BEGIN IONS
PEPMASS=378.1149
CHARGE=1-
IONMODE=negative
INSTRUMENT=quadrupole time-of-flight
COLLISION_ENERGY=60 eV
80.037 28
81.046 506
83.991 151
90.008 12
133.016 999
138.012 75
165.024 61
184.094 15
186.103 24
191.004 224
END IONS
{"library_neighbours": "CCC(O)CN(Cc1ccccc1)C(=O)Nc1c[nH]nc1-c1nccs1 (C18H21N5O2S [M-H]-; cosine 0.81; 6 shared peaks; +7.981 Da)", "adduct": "[M-H]-", "neutral_mass": "379.1215", "formula": "C18H17N7OS", "fragments": "191.004 C7H3N4OS-, 83.991 C3H2NS-, 81.046 C4H5N2-", "rdbe": "14", "smiles": "O=C(Nc1c[nH]nc1-c1nccs1)N(Cc1ccccc1)Cc1cc[nH]n1"}
